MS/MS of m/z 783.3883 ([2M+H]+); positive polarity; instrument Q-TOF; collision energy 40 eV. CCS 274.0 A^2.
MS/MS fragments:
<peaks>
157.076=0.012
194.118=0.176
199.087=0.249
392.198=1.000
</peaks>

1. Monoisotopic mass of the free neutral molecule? 391.1896
2. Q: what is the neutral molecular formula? C23H25N3O3
3. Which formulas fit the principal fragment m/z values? 392.198 C23H26N3O3+; 199.087 C12H11N2O+; 194.118 C11H16NO2+
4. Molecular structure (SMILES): CCOc1cc2c(cc1NC(=O)CCc1cnn(-c3ccccc3)c1)OC(C)C2
